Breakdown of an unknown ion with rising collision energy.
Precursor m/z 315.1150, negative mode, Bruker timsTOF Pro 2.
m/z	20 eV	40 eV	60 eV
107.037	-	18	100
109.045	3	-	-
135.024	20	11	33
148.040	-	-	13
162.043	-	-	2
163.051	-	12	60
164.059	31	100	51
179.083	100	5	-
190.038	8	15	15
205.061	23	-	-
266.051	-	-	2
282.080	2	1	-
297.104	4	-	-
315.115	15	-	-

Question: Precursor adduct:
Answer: [M-H]-
Question: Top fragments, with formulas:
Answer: 205.061 C10H9N2O3-, 190.038 C9H6N2O3-, 179.083 C9H11N2O2-, 164.059 C8H8N2O2-, 163.051 C8H7N2O2-, 148.040 C8H6NO2-
Question: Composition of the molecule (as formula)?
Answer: C17H17FN2O3
Question: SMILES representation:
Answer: c1cc(F)ccc1CC(=O)Nc1ccc(OC)cc1C(=O)NC
